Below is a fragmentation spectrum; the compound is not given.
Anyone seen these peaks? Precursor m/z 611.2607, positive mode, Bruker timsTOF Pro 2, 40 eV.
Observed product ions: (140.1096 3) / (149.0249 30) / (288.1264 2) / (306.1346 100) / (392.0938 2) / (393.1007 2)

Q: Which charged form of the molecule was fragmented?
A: [2M+H]+
Q: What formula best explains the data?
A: C16H19NO5
Q: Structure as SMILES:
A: O=C(O)CCC1CCCN(C(=O)c2ccc3c(c2)OCO3)C1
